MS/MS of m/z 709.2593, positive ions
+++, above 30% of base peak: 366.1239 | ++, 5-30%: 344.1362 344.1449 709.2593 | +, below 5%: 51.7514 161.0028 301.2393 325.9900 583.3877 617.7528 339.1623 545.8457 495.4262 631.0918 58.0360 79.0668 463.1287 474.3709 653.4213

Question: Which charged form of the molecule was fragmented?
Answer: [2M+Na]+
Question: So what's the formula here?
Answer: C18H21N3O2S
Question: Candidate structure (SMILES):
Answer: CC(C)c1nc(C2CCCN2C(=O)C2Cc3ccccc3S2)no1
Question: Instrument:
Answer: Bruker timsTOF Pro 2
Question: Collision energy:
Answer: 20 eV
Question: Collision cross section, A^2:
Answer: 241.8
